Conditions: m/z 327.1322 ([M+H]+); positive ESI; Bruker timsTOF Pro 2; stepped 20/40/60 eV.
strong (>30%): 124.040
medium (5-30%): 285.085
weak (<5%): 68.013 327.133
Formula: C16H17F3N2O2
Precursor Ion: C16H18F3N2O2+
Smiles: CCc1ocnc1C(=O)N(c1cccc(C(F)(F)F)c1)C(C)C
